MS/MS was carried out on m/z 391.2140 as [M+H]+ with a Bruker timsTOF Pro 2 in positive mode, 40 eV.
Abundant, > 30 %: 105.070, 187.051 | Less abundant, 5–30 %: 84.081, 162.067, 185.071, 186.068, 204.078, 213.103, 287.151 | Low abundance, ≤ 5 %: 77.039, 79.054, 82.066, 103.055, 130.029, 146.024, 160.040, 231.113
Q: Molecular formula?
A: C23H26N4O2
Q: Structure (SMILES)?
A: Cc1nnc(-c2ccccc2C(=O)NC2CCN(C(C)c3ccccc3)CC2)o1
